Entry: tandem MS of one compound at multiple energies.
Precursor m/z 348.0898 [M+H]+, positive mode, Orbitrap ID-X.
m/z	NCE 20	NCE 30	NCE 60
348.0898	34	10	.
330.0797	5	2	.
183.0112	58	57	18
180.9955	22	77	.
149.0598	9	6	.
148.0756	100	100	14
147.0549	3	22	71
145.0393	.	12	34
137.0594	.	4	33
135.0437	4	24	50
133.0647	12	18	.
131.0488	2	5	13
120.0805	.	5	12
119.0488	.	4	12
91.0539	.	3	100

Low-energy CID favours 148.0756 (C9H10NO+), whereas high-energy CID favours 91.0539 (C7H7+).
1. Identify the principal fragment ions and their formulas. 183.0112 C8H7O3S+; 180.9955 C8H5O3S+; 148.0756 C9H10NO+; 137.0594 C8H9O2+; 135.0437 C8H7O2+; 133.0647 C9H9O+; 131.0488 C9H7O+; 120.0805 C8H10N+
2. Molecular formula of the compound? C17H17NO5S
3. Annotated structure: O=C(O)c1cccc(CCNS(=O)(=O)c2ccc3c(c2)CCO3)c1
